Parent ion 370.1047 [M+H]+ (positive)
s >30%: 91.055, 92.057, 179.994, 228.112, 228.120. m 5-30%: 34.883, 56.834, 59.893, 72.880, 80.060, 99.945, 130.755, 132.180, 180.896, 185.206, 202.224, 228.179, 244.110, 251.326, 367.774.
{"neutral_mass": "369.0970", "formula": "C19H19N3OS2", "smiles": "O=C1CC(c2ccccc2)N(Cc2cnc(-c3cccs3)s2)CCN1", "name": "7-phenyl-1-{[2-(thiophen-2-yl)-1,3-thiazol-5-yl]methyl}-1,4-diazepan-5-one", "instrument": "Bruker timsTOF Pro 2", "collision_energy": "stepped 20/40/60 eV", "ccs": "261.7"}
